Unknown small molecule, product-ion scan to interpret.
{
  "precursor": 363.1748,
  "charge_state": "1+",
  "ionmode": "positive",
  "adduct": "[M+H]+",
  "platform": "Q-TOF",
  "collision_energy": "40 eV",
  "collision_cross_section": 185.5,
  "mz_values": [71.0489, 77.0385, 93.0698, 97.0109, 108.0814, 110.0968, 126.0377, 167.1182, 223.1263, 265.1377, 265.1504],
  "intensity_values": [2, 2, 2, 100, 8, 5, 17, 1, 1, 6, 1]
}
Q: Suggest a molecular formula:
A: C19H26N2O3S
Q: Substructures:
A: amide, piperidine, thiophene
Q: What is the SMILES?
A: N1(C(=O)C2CCCO2)CCC2(CC1)CC2N(Cc1ccsc1)C(C)=O
Q: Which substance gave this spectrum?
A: N-[6-(oxolane-2-carbonyl)-6-azaspiro[2.5]octan-1-yl]-N-[(thiophen-3-yl)methyl]acetamide
